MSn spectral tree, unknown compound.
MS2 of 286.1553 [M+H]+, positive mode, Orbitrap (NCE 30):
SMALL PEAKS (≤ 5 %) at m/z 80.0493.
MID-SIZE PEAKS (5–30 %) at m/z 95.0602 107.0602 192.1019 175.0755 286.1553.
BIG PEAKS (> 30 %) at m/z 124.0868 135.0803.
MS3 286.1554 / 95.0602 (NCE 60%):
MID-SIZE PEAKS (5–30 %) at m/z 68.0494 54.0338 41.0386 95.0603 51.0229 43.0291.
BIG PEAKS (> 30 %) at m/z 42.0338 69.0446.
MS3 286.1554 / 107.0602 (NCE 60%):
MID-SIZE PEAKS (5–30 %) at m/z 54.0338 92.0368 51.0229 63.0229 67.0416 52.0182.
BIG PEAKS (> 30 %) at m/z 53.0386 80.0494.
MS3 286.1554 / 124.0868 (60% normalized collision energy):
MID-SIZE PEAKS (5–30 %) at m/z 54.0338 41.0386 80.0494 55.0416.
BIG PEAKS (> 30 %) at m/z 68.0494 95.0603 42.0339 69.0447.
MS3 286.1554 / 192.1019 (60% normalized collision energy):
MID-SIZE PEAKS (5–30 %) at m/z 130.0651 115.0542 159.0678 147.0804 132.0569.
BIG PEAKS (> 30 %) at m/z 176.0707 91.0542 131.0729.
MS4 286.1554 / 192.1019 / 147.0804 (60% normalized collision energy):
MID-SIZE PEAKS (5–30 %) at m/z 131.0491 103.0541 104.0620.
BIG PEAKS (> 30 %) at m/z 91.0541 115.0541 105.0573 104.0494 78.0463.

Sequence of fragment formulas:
C16H20N3O2+, minus C11H13NO2 gives C5H7N2+
C16H20N3O2+, minus C10H13NO2 gives C6H7N2+
C16H20N3O2+, minus C10H10O2 gives C6H10N3+
C16H20N3O2+, minus C5H6N2 gives C11H14NO2+, minus CH3NO gives C10H11O+
Q: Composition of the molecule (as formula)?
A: C16H19N3O2
Q: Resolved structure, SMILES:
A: COc1cccc(C(C)C(=O)N2CCc3[nH]ncc3C2)c1
Q: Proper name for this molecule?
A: 2-(3-methoxyphenyl)-1-{1H,4H,5H,6H,7H-pyrazolo[4,3-c]pyridin-5-yl}propan-1-one
